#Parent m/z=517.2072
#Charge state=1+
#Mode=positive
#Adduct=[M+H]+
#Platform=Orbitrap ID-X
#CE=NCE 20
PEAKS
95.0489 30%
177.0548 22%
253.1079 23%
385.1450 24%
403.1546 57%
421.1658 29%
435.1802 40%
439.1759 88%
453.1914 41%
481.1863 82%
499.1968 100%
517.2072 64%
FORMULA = C27H32O10
SMILES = COC(=O)C(O)C1C2(C)CC3(O)C(C(=O)C2O)C24OC25CC(=O)OC(c2ccoc2)C5(C)CCC4C13C
